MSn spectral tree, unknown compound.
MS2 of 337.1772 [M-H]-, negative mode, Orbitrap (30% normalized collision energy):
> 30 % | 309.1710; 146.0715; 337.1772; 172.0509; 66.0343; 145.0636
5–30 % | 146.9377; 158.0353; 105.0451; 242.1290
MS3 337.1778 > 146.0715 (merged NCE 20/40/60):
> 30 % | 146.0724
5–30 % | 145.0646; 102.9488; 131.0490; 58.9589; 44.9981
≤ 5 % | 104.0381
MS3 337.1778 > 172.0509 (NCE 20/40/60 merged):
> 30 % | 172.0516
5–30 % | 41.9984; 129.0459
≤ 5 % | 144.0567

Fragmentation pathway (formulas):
C18H21N6O- -(C10H13N3O)-> C8H8N3-
C18H21N6O- -(C9H15N3)-> C9H6N3O-
Which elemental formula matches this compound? C18H22N6O
Structural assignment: C(Oc1cc(C#N)ccn1)C1CCCN(Cc2nnc3n2CCC3)C1
